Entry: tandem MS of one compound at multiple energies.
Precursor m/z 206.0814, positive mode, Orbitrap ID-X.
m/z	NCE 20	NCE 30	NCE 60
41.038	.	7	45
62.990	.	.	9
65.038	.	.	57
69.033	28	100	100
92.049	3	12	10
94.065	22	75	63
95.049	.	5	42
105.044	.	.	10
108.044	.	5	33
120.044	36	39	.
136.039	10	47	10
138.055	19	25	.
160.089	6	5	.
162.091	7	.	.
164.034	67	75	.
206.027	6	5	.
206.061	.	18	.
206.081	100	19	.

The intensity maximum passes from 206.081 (C11H12NO3+) at low energy to 69.033 (C4H5O+) at high energy.
adduct	[M+H]+
fragments	164.034 C8H6NO3+, 138.055 C7H8NO2+, 136.039 C7H6NO2+, 120.044 C7H6NO+, 108.044 C6H6NO+, 95.049 C6H7O+, 94.065 C6H8N+, 92.049 C6H6N+
formula	C11H11NO3
smiles	O=C(O)c1ccc(NC(=O)C2CC2)cc1
name	4-[(cyclopropylcarbonyl)amino]benzoic acid
